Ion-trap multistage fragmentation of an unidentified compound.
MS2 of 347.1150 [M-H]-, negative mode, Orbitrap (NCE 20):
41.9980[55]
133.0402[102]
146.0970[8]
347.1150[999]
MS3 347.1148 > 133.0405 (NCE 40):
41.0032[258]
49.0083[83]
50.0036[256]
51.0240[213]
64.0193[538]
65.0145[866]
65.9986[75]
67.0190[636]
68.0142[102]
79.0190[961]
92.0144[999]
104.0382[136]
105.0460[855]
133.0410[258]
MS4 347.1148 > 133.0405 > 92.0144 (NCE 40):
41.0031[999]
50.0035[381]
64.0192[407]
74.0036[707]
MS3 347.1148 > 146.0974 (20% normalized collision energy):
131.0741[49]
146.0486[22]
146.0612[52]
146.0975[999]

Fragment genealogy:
C19H15N4O3- -(C12H10N2O2)-> C7H5N2O- -(C2H3N)-> C5H2NO-
C19H15N4O3- -(C9H3N3O3)-> C10H12N-
{"formula": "C19H16N4O3", "smiles": "Cc1nc(-c2cccc(NC(=O)c3cc(-c4ccco4)[nH]n3)c2)oc1C"}
